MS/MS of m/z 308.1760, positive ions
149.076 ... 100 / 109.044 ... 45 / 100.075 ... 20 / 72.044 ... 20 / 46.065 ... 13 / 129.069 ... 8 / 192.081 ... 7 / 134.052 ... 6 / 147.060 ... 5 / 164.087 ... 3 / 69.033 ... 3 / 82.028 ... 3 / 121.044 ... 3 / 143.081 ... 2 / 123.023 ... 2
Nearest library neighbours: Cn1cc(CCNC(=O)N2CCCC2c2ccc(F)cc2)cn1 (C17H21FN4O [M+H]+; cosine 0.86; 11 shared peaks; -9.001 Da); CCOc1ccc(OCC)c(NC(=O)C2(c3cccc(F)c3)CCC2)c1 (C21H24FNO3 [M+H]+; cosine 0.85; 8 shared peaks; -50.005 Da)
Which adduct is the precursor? [M+H]+
Give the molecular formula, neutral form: C16H22FN3O2
Notes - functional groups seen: amide, urea, benzene ring, pyrrolidine, aryl fluoride
Enter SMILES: CN(C)C(=O)CCNC(=O)N1CCCC1c1cccc(F)c1
MS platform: Orbitrap ID-X
Energy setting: 60% (normalized)
